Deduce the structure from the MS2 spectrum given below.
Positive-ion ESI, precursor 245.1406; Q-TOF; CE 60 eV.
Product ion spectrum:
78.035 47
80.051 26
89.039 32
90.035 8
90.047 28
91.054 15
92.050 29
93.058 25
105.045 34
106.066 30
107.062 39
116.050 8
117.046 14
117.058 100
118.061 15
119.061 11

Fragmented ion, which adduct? [M+H]+
Neutral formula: C13H16N4O
Translate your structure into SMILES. c1ccc(-c2n[nH]cc2NC2CCOCC2)nc1
